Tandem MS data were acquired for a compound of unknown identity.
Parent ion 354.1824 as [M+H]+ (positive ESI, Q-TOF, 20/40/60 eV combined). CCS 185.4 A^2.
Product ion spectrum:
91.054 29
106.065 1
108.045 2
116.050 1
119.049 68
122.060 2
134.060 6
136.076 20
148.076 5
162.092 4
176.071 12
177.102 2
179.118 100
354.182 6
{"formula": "C20H23N3O3", "name": "N-{2-[4-(4-hydroxyphenyl)piperazin-1-yl]-2-oxoethyl}-4-methylbenzamide", "smiles": "Cc1ccc(C(=O)NCC(=O)N2CCN(c3ccc(O)cc3)CC2)cc1"}
